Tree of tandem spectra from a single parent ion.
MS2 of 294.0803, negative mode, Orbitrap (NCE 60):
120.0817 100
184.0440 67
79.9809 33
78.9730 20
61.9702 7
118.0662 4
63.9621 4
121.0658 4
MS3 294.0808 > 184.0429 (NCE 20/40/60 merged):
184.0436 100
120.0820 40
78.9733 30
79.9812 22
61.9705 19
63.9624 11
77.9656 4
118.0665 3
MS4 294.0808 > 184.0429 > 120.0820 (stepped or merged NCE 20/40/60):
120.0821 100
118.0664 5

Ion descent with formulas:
C14H16NO4S- -(C6H6O2)-> C8H10NO2S-
1. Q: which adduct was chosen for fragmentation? [M-H]-
2. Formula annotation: C14H17NO4S
3. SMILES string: Cc1ccc(S(=O)(=O)NC2C=CC(C(=O)O)C2)cc1C
